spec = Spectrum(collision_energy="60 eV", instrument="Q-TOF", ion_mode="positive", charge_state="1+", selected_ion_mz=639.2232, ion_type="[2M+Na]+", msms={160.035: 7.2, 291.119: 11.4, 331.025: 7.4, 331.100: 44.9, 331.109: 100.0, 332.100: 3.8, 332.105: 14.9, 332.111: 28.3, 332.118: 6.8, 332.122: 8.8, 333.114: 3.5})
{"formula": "C18H16N2O3"}
